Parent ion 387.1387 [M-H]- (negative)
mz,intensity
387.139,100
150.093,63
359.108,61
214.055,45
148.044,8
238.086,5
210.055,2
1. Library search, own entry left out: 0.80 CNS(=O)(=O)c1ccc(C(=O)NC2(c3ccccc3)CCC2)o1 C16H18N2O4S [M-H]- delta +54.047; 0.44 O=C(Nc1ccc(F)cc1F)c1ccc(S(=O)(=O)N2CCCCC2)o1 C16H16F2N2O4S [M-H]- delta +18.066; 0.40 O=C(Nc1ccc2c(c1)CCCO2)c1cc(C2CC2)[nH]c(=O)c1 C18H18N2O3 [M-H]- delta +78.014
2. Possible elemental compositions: C20H24N2O4S (+0.8 ppm), C15H19F3N6O3 (-2.8 ppm), C17H25ClF4O3 (+8.1 ppm); 125 CHNOPSFCl formulas within 10 ppm
3. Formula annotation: C20H24N2O4S
4. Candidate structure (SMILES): O=C(NC1(c2ccccc2)CCC1)c1ccc(S(=O)(=O)N2CCCCC2)o1
5. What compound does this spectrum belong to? N-(1-phenylcyclobutyl)-5-(piperidine-1-sulfonyl)furan-2-carboxamide
6. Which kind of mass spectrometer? Bruker timsTOF Pro 2
7. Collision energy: 20 eV
8. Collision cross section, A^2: 192.2
